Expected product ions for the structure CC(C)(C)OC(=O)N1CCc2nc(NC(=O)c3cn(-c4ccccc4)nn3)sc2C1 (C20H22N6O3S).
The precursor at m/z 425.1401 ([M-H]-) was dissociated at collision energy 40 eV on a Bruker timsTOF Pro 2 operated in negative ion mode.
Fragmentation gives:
s over 30%:
116.0509,149.0182 [C7H5N2S-]
m 5 to 30%:
125.0182 [C5H5N2S-],137.0182 [C6H5N2S-],153.0369,178.0449 [C8H8N3S-],240.0604,254.0972 [C11H16N3O2S-],268.0547,269.0859,297.0826 [C15H13N4OS-]
w up to 5%:
83.9910 [C3H2NS-],111.0022 [C4H3N2S-],139.0332 [C6H7N2S-],141.0467,183.0439,184.0515,220.1101,253.0885,255.0462
CCS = 221.2
